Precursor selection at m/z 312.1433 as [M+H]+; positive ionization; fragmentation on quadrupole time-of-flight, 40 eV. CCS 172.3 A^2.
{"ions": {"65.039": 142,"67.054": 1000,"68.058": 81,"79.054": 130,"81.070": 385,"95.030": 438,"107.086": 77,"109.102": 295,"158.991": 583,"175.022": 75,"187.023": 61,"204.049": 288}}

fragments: 158.991 C6H4FO2S+; 109.102 C8H13+; 95.030 C6H4F+; 81.070 C6H9+; 67.054 C5H7+
formula: C16H22FNO2S
smiles: C1CCC1(NCCS(=O)(=O)c1ccc(F)cc1)C1CCC1
name: N-[2-(4-fluorobenzenesulfonyl)ethyl]-[1,1'-bi(cyclobutane)]-1-amine
